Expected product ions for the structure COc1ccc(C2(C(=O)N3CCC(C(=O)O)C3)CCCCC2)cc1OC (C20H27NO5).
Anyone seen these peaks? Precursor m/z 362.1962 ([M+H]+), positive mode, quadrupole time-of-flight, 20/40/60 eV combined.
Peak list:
>30%: 151.0761 [C9H11O2+] 219.1382 [C14H19O2+] | 5-30%: 81.0705 [C6H9+] 362.1965 [C20H28NO5+] | <5%: 107.0497 [C7H7O+] 136.0525 [C8H8O2+] 177.0918 [C11H13O2+]
Ion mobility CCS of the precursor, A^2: 185.1
